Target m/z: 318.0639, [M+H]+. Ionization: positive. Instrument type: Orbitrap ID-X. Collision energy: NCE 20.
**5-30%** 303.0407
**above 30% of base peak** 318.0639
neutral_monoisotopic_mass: 317.0567
Which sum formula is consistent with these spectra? C15H12ClN3O3
What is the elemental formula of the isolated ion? C15H13ClN3O3+
Give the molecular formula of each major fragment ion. 303.0407 C14H10ClN3O3+
What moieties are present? amide, methoxy, benzene ring, pyridine, aryl chloride
Give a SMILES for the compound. COc1c(Cl)cc(-c2nc3ncccc3o2)cc1NC(C)=O
